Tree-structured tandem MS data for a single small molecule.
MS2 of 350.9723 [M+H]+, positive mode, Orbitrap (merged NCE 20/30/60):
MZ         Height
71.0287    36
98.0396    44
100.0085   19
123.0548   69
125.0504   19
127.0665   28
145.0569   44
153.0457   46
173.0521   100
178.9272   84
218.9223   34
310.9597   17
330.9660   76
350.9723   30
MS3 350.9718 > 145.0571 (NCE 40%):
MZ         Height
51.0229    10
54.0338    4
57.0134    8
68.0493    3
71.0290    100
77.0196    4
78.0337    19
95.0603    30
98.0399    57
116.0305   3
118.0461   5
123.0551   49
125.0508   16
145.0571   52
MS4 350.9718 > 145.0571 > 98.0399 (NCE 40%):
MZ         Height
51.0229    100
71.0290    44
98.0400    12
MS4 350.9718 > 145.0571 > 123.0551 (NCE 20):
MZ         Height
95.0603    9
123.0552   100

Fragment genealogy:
C10H10BrF2N4OS+ -(C4H3BrN2OS)-> C6H7F2N2+ -(CH2FN)-> C5H5FN+
Q: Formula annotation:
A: C10H9BrF2N4OS
Q: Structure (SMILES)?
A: Cc1cc(C(F)F)nn1CC(=O)Nc1ncc(Br)s1
